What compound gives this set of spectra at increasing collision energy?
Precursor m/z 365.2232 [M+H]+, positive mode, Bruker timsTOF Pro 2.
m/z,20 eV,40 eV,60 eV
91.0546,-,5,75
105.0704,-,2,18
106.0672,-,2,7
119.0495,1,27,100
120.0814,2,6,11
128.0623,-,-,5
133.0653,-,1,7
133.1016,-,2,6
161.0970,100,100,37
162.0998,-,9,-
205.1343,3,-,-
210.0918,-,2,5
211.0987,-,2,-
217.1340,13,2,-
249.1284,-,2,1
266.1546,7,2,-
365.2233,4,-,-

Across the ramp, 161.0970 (C11H13O+) is the base peak at the low end and 119.0495 (C8H7O+) at the high end.
FRAGMENTS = 217.1340 C13H17N2O+, 161.0970 C11H13O+, 120.0814 C8H10N+, 119.0495 C8H7O+, 105.0704 C8H9+, 91.0546 C7H7+
FORMULA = C23H28N2O2
SMILES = CC1(C)Cc2cccc(CNc3cccc(CN4CCCCC4=O)c3)c2O1
